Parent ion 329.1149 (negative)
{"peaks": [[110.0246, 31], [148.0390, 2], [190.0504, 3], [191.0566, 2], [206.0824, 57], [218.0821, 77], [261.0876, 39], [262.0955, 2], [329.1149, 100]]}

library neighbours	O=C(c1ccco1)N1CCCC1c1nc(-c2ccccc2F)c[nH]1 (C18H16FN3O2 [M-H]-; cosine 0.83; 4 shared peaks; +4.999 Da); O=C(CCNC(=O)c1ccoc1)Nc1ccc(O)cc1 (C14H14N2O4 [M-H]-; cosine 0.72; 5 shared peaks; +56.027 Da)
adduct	[M-H]-
formula	C17H18N2O5
fragments	261.0876 C13H13N2O4-; 218.0821 C12H12NO3-; 206.0824 C11H12NO3-
smiles	COC(=O)c1ccc(CNC(=O)CCNC(=O)c2ccco2)cc1
instrument	Bruker timsTOF Pro 2
collision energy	20 eV
ccs	182.6
